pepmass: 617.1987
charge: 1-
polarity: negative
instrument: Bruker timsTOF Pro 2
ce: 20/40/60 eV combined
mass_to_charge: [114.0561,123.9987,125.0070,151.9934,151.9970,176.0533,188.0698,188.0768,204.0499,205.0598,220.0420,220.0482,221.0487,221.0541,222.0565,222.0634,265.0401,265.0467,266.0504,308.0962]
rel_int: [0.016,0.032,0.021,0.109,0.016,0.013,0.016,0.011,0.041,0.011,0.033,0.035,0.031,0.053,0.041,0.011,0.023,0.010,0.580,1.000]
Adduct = [2M-H]-
Formula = C15H19NO4S
Fragments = 308.0962 C15H18NO4S-, 266.0504 C12H12NO4S-, 204.0499 C11H10NOS-, 151.9934 C7H4O2S-, 123.9987 C6H4OS-
Smiles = CC(C)S(=O)c1ccc(C(=O)N2CCCC2C(=O)O)cc1
